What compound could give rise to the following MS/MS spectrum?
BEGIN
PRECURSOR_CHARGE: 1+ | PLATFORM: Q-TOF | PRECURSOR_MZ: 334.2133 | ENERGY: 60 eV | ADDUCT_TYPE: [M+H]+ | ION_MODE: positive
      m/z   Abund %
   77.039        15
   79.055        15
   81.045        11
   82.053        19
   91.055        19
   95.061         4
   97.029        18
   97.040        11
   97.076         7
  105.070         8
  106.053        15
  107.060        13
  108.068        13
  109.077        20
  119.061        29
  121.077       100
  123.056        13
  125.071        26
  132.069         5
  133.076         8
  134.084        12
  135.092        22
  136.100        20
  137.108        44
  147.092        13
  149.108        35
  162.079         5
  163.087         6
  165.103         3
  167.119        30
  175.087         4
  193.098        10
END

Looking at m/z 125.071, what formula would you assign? C6H9N2O+. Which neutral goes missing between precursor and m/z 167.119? C9H13NO2. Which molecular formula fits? C18H27N3O3. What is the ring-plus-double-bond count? 7. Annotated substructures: amide, alcohol, imidazole. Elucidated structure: CCn1ccnc1C1OCCC1C(=O)NCC1(C2(O)CCC2)CC1. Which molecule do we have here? (2R,3R)-2-(1-ethyl-1H-imidazol-2-yl)-N-{[1-(1-hydroxycyclobutyl)cyclopropyl]methyl}oxolane-3-carboxamide.
